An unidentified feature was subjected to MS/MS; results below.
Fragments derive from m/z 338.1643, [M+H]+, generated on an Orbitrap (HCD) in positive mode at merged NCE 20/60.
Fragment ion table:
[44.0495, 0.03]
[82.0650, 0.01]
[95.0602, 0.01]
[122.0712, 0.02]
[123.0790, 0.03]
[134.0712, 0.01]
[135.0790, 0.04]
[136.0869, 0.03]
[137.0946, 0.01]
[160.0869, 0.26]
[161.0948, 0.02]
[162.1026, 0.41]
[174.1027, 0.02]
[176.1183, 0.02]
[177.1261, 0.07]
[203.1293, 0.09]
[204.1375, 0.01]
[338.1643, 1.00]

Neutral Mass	337.1572
Precursor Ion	C15H24N5O2S+
Formula	C15H23N5O2S
Rdbe	7
Name	4-methyl-6-[5-(pyrrolidine-1-sulfonyl)-octahydropyrrolo[3,4-c]pyrrol-2-yl]pyrimidine
Smiles	Cc1cc(N2CC3CN(S(=O)(=O)N4CCCC4)CC3C2)ncn1
